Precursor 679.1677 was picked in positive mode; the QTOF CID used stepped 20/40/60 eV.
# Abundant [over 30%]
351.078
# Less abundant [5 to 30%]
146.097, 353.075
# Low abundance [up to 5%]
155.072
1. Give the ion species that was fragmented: [2M+Na]+
2. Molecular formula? C17H16N2O3S
3. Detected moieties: aniline nitrogen, sulfonamide, benzene ring
4. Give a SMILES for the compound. Cc1ccc2c(c1)N(S(=O)(=O)Cc1noc3ccccc13)CC2
